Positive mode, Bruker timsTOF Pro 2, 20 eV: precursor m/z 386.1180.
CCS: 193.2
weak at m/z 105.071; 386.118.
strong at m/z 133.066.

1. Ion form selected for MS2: [M+H]+
2. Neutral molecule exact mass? 385.1096
3. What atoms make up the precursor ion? C19H20N3O4S+
4. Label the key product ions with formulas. 133.066 C9H9O+, 105.071 C8H9+
5. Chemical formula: C19H19N3O4S
6. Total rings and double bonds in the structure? 12
7. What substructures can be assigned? ester; benzene ring; pyrazole
8. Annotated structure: Cc1ccc(S(=O)(=O)n2nc(OC(=O)c3cccc(C)c3C)cc2N)cc1
